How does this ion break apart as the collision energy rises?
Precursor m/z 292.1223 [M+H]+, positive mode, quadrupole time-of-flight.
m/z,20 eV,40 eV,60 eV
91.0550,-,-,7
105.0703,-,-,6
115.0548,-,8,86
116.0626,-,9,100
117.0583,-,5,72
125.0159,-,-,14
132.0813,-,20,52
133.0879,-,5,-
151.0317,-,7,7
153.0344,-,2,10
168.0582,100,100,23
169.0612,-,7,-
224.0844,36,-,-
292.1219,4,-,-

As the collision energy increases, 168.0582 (C9H11ClN+) gives way to 116.0626 (C9H8+) as the dominant ion.
1. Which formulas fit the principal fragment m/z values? 224.0844 C12H15ClNO+; 168.0582 C9H11ClN+; 132.0813 C9H10N+; 125.0159 C7H6Cl+; 116.0626 C9H8+; 115.0548 C9H7+
2. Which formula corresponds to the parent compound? C15H18ClN3O
3. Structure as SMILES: CCC(=O)NC(C)C(c1ccccc1Cl)n1cccn1
